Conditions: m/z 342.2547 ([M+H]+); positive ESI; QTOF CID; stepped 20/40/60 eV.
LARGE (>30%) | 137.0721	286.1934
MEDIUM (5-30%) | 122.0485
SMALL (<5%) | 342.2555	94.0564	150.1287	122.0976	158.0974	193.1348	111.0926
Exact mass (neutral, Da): 341.2467. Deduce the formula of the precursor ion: C21H32N3O+. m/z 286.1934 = C17H24N3O+. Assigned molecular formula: C21H31N3O. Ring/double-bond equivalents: 8. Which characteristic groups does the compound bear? amide, benzene ring, pyrazole. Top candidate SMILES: CCc1cccc(CC)c1NC(=O)c1cc(C(C)C)n(C(C)(C)C)n1.
